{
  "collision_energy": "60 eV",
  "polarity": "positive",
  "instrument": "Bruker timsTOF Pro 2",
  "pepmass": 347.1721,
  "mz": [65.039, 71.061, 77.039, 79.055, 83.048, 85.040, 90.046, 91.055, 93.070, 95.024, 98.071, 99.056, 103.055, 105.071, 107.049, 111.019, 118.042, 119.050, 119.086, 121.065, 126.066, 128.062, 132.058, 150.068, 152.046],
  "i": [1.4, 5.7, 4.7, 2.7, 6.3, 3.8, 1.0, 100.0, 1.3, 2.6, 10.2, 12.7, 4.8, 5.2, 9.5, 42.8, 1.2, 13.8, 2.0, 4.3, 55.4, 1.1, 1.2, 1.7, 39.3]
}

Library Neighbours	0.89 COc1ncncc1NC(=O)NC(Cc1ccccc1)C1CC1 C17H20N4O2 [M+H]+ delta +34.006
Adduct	[M+H]+
Candidate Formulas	C10H19F5N8 (-1.3 ppm), C17H22N4O4 (+2.1 ppm), C15H19FN8O (-5.1 ppm), C10H19FN10O3 (+6.5 ppm); 54 CHNOPSFCl formulas within 10 ppm
Formula	C17H22N4O4
Groups	methoxy; urea; benzene ring; pyrimidine
Smiles	CCOc1ccc(C(COC)NC(=O)Nc2cncnc2OC)cc1
